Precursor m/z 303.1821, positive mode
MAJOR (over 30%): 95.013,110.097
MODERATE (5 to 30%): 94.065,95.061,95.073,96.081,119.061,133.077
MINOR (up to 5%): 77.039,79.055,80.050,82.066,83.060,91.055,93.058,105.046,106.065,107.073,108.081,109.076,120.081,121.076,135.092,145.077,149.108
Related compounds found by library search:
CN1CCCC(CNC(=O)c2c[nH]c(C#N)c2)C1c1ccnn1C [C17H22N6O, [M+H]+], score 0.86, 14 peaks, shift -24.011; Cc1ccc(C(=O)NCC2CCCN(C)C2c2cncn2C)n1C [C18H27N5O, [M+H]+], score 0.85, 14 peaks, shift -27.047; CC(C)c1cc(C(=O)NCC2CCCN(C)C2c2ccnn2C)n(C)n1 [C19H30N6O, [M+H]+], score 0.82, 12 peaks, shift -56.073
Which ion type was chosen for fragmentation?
[M+H]+
Monoisotopic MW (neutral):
302.1743
Elemental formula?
C16H22N4O2
Structural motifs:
amide, tertiary amine, piperidine, furan, pyrazole
What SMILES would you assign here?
CN1CCCC(CNC(=O)c2ccoc2)C1c1ccnn1C
Instrument:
Bruker timsTOF Pro 2
CE:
60 eV
CCS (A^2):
172.2
